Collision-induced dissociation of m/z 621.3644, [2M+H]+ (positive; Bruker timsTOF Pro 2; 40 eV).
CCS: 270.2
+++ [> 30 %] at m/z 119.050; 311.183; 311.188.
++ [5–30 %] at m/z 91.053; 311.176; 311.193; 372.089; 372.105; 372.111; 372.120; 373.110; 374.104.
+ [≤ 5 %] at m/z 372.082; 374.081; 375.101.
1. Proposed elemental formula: C18H22N4O
2. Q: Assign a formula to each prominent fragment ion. 311.188 C18H23N4O+, 119.050 C8H7O+, 91.053 C7H7+
3. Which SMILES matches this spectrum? Cc1ccccc1C(=O)N1CCC(c2n[nH]c(C3CC3)n2)CC1
